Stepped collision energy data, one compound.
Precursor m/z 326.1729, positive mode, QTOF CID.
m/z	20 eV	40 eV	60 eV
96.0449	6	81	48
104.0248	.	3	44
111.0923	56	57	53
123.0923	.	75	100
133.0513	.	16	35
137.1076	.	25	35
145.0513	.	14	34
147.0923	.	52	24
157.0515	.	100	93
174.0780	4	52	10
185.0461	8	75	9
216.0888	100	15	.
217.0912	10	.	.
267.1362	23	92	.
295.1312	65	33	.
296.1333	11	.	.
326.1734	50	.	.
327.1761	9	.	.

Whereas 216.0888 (C10H10N5O+) is the most intense fragment under gentle conditions, 123.0923 (C7H11N2+) prevails under harsh ones.
ADDUCT	[M+H]+
FRAGMENTS	295.1312 C15H15N6O+; 267.1362 C14H15N6+; 216.0888 C10H10N5O+; 185.0461 C9H5N4O+; 174.0780 C8H8N5+; 157.0515 C8H5N4+; 147.0923 C9H11N2+; 145.0513 C7H5N4+
FORMULA	C16H19N7O
SMILES	Cc1nn(C)c(C)c1C1C(Nc2cnc(C#N)cn2)CC(=O)N1C
